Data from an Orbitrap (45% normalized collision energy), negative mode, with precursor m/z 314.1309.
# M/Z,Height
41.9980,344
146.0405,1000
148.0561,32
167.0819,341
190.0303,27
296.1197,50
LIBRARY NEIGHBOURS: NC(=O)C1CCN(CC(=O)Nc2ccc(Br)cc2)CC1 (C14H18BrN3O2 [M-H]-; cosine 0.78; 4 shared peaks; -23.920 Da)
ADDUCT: [M-H]-
FORMULA: C17H18FN3O2
PRECURSOR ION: C17H17FN3O2-
FRAGMENTS: 296.1197 C17H15FN3O-; 167.0819 C8H11N2O2-; 148.0561 C9H7FN-; 146.0405 C9H5FN-; 41.9980 CNO-
GROUPS: amide; benzene ring; pyridine; aryl fluoride
SMILES: NC(=O)C1(NC(=O)c2cnc3ccc(F)cc3c2)CCCCC1
